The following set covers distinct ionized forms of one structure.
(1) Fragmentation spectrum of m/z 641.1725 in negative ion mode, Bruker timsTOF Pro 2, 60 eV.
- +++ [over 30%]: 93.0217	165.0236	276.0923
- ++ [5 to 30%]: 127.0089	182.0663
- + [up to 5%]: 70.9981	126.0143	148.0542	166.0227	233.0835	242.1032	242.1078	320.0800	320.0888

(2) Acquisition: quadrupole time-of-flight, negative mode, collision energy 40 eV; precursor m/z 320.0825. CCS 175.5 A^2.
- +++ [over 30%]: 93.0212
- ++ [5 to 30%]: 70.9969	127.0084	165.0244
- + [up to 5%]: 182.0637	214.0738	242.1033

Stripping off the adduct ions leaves 321.0899 from 641.1725 as [2M-H]-; 321.0898 from 320.0825 as [M-H]-.
- Which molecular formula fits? C13H15N5O3S
- What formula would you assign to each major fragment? from the [2M-H]- precursor, 276.0923 C12H14N5OS-; 165.0236 C6H5N4S-
- What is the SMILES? Cc1nc(-c2nnc[nH]2)sc1C(=O)N1CCCCC1C(=O)O
